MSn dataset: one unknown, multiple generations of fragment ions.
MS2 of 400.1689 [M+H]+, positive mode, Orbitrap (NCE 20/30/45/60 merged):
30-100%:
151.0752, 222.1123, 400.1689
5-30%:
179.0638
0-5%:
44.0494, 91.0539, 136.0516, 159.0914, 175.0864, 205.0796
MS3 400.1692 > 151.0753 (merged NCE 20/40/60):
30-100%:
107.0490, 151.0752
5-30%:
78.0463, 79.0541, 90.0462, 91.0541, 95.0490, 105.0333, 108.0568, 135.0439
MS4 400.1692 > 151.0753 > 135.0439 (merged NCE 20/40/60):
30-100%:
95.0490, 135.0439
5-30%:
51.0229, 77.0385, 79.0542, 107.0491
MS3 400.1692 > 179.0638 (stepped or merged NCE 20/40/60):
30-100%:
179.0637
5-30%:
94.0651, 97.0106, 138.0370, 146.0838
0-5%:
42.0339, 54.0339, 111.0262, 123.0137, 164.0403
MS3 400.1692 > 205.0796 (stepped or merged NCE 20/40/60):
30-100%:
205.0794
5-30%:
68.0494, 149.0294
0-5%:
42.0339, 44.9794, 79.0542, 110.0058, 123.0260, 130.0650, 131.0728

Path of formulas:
C21H26N3O3S+ -(C12H15N3OS)-> C9H11O2+ -(CH4)-> C8H7O2+
C21H26N3O3S+ -(C12H15NO3)-> C9H11N2S+
C21H26N3O3S+ -(C10H13NO3)-> C11H13N2S+
Formula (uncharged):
C21H25N3O3S
Assigned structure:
COc1ccc(CC(=O)NCCn2nc(C)c(-c3ccsc3)c2C)cc1OC
